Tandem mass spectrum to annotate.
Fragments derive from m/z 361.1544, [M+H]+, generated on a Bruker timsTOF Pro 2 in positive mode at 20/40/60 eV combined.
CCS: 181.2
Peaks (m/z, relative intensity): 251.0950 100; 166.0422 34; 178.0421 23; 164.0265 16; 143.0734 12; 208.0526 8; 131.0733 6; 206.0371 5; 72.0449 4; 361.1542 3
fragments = 251.0950 C13H16ClN2O+, 208.0526 C11H11ClNO+, 206.0371 C11H9ClNO+, 178.0421 C10H9ClN+, 166.0422 C9H9ClN+, 164.0265 C9H7ClN+, 143.0734 C10H9N+, 131.0733 C9H9N+
formula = C17H21ClN6O
rdbe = 10
groups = amide; aniline nitrogen; benzene ring; aryl chloride
smiles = N(C)(C)C(=O)CC1CN(Cc2nnnn2C2CC2)c2ccc(Cl)cc21
